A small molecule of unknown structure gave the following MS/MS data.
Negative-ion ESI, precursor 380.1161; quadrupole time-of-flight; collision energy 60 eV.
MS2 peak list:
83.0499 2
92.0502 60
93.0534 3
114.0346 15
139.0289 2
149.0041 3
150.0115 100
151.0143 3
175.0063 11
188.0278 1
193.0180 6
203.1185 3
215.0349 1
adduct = [M-H]-
neutral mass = 381.1244
precursor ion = C21H19ClN3O2-
fragments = 203.1185 C12H15N2O-, 193.0180 C9H6ClN2O-, 175.0063 C9H4ClN2-, 150.0115 C8H5ClN-, 114.0346 C8H4N-, 92.0502 C6H6N-
formula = C21H20ClN3O2
groups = amide, benzene ring, indole, piperidine, aryl chloride
smiles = O=C(Nc1ccccc1)C1CCCN(C(=O)c2cc3cc(Cl)ccc3[nH]2)C1
